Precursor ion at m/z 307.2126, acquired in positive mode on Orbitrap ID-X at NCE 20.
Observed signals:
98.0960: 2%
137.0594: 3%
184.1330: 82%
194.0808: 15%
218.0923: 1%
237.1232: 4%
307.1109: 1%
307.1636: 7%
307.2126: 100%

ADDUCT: [M+H]+
FORMULA: C16H26N4O2
FRAGMENTS: 184.1330 C10H18NO2+; 137.0594 C8H9O2+
SMILES: c1nc(N(C)C2CCCN(CC3COCCO3)C2)ncc1C
